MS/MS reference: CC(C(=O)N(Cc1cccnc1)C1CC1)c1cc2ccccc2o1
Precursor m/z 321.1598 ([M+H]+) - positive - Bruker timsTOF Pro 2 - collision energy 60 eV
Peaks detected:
MAJOR (over 30%): 93.0579 [C6H7N+]; 115.0550 [C9H7+]; 117.0706 [C9H9+]; 92.0500 [C6H6N+]; 145.0655 [C10H9O+]. MODERATE (5 to 30%): 91.0548 [C7H7+]; 106.0658 [C7H8N+]; 133.0771 [C8H9N2+]; 119.0614 [C7H7N2+]; 118.0679; 127.0548 [C10H7+]; 117.0577 [C8H7N+].
